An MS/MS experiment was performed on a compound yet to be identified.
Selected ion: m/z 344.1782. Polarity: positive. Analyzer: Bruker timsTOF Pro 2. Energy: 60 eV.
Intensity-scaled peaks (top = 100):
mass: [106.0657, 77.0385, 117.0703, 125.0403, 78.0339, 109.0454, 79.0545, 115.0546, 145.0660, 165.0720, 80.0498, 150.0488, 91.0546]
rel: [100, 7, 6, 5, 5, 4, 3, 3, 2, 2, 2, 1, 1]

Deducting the [M+H]+ adduct from the precursor gives 344.1782 - 1.0073 = 343.1709 Da.
With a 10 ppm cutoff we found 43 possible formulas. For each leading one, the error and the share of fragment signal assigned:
C16H23F2N3O3 +0.5 ppm, 100%
C12H22FN9S +1.8 ppm, 100%
C19H22FN3O2 +3.8 ppm, 100%
C14H23ClFN7 +6.3 ppm, 100%
C19H22FN3O2 and C16H23F2N3O3 tie on the fragments. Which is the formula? C19H22FN3O2 (+3.8 ppm, RDBE 10).
Sub-formulas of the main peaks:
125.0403 C7H6FO+, loss of C12H17N3O
117.0703 C9H9+, loss of C10H14FN3O2
109.0454 C7H6F+, loss of C12H17N3O2; fluorobenzyl
106.0657 C7H8N+, loss of C12H15FN2O2
79.0545 C6H7+, loss of C13H16FN3O2
78.0339 C5H4N+, loss of C14H19FN2O2
77.0385 C6H5+, loss of C13H18FN3O2; phenyl
The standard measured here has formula C19H22FN3O2 and structure N(C(=O)N(C)CCc1ccncc1)C1CCCOc2c(F)cccc21.
